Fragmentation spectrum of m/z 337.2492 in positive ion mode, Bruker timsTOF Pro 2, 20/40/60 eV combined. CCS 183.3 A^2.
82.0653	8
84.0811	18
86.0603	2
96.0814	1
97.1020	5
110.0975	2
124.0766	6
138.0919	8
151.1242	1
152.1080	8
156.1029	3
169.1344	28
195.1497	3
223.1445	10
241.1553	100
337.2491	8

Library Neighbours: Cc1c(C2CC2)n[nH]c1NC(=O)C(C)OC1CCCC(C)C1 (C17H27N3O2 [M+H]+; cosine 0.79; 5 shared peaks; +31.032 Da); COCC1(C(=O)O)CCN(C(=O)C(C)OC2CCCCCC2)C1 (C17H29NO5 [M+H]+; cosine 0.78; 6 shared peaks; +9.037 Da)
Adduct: [M+H]+
Candidate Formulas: C19H32N2O3 (+1.9 ppm), C14H33ClN6O (+4.4 ppm), C13H33N6O2P (+4.9 ppm), C17H29FN6 (-5.5 ppm), C19H32F4 (-6.2 ppm); 16 CHNOPSFCl formulas within 10 ppm
Formula: C19H32N2O3
Fragments: 241.1553 C12H21N2O3+; 169.1344 C9H17N2O+; 84.0811 C5H10N+
Smiles: CC1CCCC(OC(C)C(=O)N2CCC(N3CCCC3=O)CC2)C1
